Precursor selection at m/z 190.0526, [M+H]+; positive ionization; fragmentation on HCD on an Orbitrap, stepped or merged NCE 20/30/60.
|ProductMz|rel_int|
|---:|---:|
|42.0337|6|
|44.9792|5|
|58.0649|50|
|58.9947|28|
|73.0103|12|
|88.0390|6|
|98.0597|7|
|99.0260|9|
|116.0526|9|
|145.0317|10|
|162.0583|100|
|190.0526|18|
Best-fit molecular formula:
C7H11NO3S
Inferred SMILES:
CC1(C)SCC(C(=O)O)NC1=O
